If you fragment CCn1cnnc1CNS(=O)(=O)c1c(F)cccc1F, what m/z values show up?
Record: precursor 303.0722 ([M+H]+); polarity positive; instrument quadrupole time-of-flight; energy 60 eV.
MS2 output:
TALL, above 30% of base peak: m/z 70.0405 [C2H4N3+] / 97.0516 / 101.0204 / 113.0205 [C6H3F2+] / 129.0154
MEDIUM, 5-30%: m/z 82.0404 [C3H4N3+] / 110.0716 [C5H8N3+] / 141.0269
Collision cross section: 161.8
